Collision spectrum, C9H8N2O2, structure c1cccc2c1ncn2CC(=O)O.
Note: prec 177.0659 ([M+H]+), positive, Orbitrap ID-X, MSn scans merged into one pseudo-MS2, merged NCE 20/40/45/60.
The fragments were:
| m/z | Int. | ion |
| :--- | :--- | :--- |
| 51.023 | 0.07 |  |
| 65.038 | 0.04 |  |
| 77.038 | 0.08 | C6H5+ |
| 91.042 | 0.04 |  |
| 95.049 | 0.27 |  |
| 104.049 | 0.19 |  |
| 105.045 | 0.05 |  |
| 118.052 | 0.09 | C7H6N2+ |
| 119.060 | 0.11 | C7H7N2+ |
| 131.060 | 1.00 | C8H7N2+ |
| 132.068 | 0.17 | C8H8N2+ |
| 177.066 | 0.86 | C9H9N2O2+ |
